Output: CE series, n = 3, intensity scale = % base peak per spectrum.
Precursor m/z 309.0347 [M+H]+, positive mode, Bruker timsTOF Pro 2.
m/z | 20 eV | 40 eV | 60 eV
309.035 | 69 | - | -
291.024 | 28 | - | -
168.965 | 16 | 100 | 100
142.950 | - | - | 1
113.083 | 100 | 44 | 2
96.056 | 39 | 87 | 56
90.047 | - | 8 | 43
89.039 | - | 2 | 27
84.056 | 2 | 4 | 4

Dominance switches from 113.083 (C4H9N4+) to 168.965 (C7H6Br+) across the collision energy range.
1. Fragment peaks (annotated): 291.024 C12H12BrN4+, 168.965 C7H6Br+, 113.083 C4H9N4+, 96.056 C4H6N3+, 90.047 C7H6+, 89.039 C7H5+
2. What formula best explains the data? C12H13BrN4O
3. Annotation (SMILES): Cc1nc(CNC(=O)Cc2cccc(Br)c2)n[nH]1
